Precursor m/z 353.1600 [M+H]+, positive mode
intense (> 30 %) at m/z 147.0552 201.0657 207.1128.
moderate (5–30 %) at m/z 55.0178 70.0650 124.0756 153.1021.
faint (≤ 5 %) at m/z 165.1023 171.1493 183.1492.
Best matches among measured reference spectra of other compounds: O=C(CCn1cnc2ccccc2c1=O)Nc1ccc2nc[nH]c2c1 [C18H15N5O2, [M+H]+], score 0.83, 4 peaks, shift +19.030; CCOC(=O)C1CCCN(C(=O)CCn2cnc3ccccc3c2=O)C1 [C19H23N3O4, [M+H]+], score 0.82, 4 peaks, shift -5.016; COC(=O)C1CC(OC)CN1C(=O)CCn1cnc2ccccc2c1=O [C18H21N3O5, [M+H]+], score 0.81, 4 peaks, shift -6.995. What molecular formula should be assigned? C19H20N4O3. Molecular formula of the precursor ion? C19H21N4O3+. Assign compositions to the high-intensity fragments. 207.1128 C11H15N2O2+, 201.0657 C11H9N2O2+, 147.0552 C8H7N2O+, 124.0756 C7H10NO+, 70.0650 C4H8N+. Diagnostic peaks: 70.0650 = pyrrolinium (proline/pyrrolidine immonium). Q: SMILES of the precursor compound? Cc1cc(C2CCCN2C(=O)CCn2cnc3ccccc3c2=O)no1. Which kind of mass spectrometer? Orbitrap ID-X. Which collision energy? NCE 30.
